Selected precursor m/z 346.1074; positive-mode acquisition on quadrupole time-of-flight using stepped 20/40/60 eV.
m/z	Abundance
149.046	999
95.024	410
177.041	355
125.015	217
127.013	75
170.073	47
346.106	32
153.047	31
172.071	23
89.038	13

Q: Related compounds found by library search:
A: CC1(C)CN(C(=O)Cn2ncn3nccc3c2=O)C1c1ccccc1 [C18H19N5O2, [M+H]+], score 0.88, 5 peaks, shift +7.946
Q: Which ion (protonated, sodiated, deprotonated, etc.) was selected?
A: [M+H]+
Q: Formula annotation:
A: C16H16ClN5O2
Q: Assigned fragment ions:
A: 177.041 C7H5N4O2+; 170.073 C9H13ClN+; 153.047 C9H10Cl+; 149.046 C6H5N4O+; 125.015 C7H6Cl+
Q: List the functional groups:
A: amide; benzene ring; pyrazole; aryl chloride
Q: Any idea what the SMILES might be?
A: CC(Cc1cccc(Cl)c1)NC(=O)Cn1ncn2nccc2c1=O
